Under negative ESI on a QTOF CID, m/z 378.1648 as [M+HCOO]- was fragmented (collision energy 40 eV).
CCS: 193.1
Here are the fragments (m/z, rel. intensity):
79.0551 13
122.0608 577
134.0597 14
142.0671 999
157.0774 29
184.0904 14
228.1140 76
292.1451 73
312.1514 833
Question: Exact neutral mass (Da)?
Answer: 333.1653
Question: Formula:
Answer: C18H21F2N3O
Question: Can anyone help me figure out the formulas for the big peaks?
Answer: 312.1514 C18H19FN3O-, 292.1451 C18H18N3O-, 228.1140 C13H14N3O-, 142.0671 C7H9FNO-, 122.0608 C7H8NO-
Question: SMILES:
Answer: Cc1cc(-n2cccn2)ccc1CNC(=O)CC1CCC(F)(F)C1
